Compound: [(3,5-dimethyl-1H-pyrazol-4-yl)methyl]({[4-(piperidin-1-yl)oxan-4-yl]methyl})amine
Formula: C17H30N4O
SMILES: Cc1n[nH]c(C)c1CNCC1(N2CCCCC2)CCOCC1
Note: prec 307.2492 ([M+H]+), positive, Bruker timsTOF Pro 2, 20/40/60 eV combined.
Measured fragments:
{"moz": [68.0500,86.0970,97.0652,109.0762,182.1542,199.1810,222.1602,307.2499], "intensity": [33,144,72,1000,386,240,40,130], "annotation": ["C4H6N+","C5H12N+","C6H9O+","C6H9N2+","C11H20NO+","C11H23N2O+","C12H20N3O+","C17H31N4O+"]}
CCS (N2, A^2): 171.4
